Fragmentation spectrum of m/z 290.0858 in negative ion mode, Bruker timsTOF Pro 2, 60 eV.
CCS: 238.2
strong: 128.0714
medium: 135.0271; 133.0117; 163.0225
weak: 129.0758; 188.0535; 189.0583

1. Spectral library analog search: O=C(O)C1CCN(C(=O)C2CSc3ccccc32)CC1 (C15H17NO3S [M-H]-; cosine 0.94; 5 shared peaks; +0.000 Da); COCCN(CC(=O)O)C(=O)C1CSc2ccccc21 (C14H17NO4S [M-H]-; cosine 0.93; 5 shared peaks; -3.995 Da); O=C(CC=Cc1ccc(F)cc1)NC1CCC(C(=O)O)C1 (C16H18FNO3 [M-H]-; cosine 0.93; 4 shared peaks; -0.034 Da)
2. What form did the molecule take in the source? [M-H]-
3. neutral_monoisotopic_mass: 291.0929
4. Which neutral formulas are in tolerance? C15H17NO3S (+0.6 ppm), C16H10FN5 (+3.6 ppm), C13H14FN5S (-8.0 ppm); 32 CHNOPSFCl formulas within 10 ppm
5. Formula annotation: C15H17NO3S
6. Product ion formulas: 163.0225 C9H7OS-, 135.0271 C8H7S-, 133.0117 C8H5S-, 128.0714 C6H10NO2-
7. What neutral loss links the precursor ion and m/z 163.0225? C6H9NO2
8. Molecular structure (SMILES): O=C(O)C1CCCCN1C(=O)C1CSc2ccccc21
